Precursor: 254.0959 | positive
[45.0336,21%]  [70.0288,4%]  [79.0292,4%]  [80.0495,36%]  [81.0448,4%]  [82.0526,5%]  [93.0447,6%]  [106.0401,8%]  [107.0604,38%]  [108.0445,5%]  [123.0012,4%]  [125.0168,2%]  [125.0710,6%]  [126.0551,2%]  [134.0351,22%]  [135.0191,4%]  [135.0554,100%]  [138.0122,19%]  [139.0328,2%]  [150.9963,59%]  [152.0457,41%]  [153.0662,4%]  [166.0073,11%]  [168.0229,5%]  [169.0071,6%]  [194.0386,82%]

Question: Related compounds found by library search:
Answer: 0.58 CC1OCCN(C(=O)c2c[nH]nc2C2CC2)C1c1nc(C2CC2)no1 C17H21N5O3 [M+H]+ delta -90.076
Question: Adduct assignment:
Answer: [M+H]+
Question: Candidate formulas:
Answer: C11H15N3O2S (+0.5 ppm), C11H12F5N (-1.4 ppm), C10H17ClFNO3 (+2.1 ppm), C19H11N (-2.1 ppm); 9 CHNOPSFCl formulas within 5 ppm
Question: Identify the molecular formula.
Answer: C11H15N3O2S
Question: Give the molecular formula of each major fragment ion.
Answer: 194.0386 C8H8N3OS+; 168.0229 C6H6N3OS+; 166.0073 C6H4N3OS+; 150.9963 C6H3N2OS+; 138.0122 C5H4N3S+; 45.0336 C2H5O+
Question: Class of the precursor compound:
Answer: Pyrrolopyrimidines
Question: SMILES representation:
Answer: CC(C)OCCn1c(=S)[nH]c(=O)c2[nH]ccc21
Question: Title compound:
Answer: Verdiperstat
Question: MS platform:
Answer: Orbitrap ID-X
Question: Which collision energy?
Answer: NCE 60
